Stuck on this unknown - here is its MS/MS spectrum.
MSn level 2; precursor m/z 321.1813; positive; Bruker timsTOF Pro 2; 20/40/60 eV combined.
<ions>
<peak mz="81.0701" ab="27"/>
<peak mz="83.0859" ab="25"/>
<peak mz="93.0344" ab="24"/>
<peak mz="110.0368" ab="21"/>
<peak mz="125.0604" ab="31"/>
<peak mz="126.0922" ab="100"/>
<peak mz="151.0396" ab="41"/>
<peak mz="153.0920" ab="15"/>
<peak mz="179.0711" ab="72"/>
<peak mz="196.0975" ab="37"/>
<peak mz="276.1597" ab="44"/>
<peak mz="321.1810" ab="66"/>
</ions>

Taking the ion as [M+H]+, the neutral mass is 321.1813 - 1.0073 = 320.1740 Da.
Formula: C17H24N2O4, +1.3 ppm, RDBE 7 (one of 26 candidates at 10 ppm).
Peak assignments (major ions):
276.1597 C16H22NO3+, loss of formamide (or NH3 + CO) (CH3NO)
196.0975 C10H14NO3+, loss of C7H11NO
179.0711 C10H11O3+, loss of C7H14N2O
151.0396 C8H7O3+, loss of C9H18N2O
126.0922 C7H12NO+, loss of C10H13NO3
125.0604 C7H9O2+, loss of C10H16N2O2
81.0701 C6H9+, loss of C11H16N2O4
Here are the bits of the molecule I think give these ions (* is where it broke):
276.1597 *C1CCC(NC(=O)c2ccc(OCC)c(OC)c2)CC1
196.0975 *NC(=O)c1ccc(OCC)c(OC)c1
179.0711 *C(=O)c1ccc(OCC)c(OC)c1
151.0396 *Oc1ccc(C(*)=O)cc1OC
Answer: C17H24N2O4, O(CC)c1ccc(C(=O)NC2CCC(C(N)=O)CC2)cc1OC
